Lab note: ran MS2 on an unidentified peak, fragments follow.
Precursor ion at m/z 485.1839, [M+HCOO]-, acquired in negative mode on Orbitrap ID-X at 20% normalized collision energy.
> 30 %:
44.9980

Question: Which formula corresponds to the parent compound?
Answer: C23H25FN4O4
Question: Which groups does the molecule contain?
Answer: amide, methoxy, benzene ring, pyridine, piperidine, pyrazole
Question: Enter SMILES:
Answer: C(=O)(c1ccc(=O)n(-c2cnn(C)c2)c1)N1CCC(F)(c2cc(OC)cc(OC)c2)CC1
